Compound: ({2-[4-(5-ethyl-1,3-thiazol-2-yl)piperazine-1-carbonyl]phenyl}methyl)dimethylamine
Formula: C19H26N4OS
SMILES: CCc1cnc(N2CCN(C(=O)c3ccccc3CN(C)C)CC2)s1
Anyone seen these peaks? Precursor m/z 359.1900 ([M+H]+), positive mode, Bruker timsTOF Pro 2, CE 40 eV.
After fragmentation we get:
m/e|Intensity
91.055|8
119.050|38
160.077|3
162.092|100
181.080|11
182.078|3
314.133|3
CCS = 184.1
